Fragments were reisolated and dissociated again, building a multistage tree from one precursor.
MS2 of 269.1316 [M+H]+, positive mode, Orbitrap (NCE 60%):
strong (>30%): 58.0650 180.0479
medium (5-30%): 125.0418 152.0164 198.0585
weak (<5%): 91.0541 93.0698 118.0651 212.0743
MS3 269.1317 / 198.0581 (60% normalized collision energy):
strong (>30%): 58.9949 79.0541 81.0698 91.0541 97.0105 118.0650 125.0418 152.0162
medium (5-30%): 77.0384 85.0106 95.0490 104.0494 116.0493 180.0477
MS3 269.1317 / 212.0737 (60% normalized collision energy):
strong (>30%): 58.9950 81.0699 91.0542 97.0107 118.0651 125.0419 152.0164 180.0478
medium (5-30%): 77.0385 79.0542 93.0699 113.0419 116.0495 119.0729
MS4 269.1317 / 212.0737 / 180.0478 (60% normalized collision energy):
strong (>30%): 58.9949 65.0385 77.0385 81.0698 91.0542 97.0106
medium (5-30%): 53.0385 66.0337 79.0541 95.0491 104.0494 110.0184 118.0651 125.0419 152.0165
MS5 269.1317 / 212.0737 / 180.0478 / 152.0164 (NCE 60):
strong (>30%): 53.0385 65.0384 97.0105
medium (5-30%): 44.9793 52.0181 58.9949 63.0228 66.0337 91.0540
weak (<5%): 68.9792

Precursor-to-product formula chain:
C13H21N2O2S+, minus C4H9N gives C9H12NO2S+
C13H21N2O2S+, minus C3H7N gives C10H14NO2S+, minus CH4O gives C9H10NOS+, minus C2H4 gives C7H6NOS+
FORMULA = C13H20N2O2S
SMILES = COC(=O)c1c(N)sc2c1CC(C)(C)NC2(C)C
